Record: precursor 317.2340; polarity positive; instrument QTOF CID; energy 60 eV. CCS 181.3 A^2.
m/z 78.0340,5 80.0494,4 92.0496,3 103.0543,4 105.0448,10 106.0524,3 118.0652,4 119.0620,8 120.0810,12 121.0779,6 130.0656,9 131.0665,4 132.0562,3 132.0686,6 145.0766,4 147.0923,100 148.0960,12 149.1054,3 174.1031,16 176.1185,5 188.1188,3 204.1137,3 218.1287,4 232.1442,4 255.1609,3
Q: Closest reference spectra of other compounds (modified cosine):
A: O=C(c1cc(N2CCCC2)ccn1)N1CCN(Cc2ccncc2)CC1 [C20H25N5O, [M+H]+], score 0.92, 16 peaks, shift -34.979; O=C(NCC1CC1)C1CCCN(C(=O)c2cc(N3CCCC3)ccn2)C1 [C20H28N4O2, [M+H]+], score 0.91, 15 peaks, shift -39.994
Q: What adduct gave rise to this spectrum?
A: [M+H]+
Q: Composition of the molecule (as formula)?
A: C18H28N4O
Q: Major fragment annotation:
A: 174.1031 C10H12N3+; 147.0923 C9H11N2+; 132.0686 C8H8N2+; 130.0656 C9H8N+; 121.0779 C7H9N2+; 120.0810 C8H10N+; 119.0620 C7H7N2+; 105.0448 C6H5N2+
Q: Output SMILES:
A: CC(C)C1CN(C)CCN1C(=O)c1cc(N2CCCC2)ccn1
